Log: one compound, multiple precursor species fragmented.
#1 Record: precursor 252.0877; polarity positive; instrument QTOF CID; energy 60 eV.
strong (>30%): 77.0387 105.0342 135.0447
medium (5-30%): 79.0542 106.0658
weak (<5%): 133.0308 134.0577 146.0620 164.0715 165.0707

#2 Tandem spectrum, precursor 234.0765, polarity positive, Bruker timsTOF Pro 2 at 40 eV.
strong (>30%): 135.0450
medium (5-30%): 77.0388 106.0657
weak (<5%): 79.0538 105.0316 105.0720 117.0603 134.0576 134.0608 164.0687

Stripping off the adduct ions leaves 251.0804 from 252.0877 as [M+H]+, 251.0798 from 234.0765 as [M+H-H2O]+.
1. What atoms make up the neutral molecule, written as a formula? C12H13NO5
2. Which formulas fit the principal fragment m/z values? from the [M+H-H2O]+ precursor, 135.0450 C8H7O2+; 106.0657 C7H8N+; 77.0388 C6H5+
3. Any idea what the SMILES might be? O=C(O)CCNC(=O)Cc1ccc2c(c1)OCO2
4. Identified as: 3-[2-(1,3-dioxaindan-5-yl)acetamido]propanoic acid
